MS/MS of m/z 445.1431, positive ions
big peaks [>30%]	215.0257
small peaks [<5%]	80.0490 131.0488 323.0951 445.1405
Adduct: [M+H]+
Neutral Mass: 444.1353
Formula: C25H21ClN4O2
Smiles: O=C(c1ccc(-c2cccc(Cl)c2)cc1)N1CC(n2cc(COc3ccccc3)nn2)C1
Instrument: Orbitrap ID-X
Collision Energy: NCE 20
